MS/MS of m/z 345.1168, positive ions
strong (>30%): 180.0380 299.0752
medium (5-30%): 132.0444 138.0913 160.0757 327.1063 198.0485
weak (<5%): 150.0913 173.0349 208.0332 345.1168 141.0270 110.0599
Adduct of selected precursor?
[M+H]+
Anyone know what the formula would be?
C14H15F3N4O3
Name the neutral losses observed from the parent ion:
C2H6O (ethanol) to 299.0752
Equivalents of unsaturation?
8
Suggested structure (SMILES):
CCOc1ccccc1NC(=O)Cn1nc(C(F)(F)F)n(C)c1=O
Which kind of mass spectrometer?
Orbitrap ID-X
CE:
NCE 30%
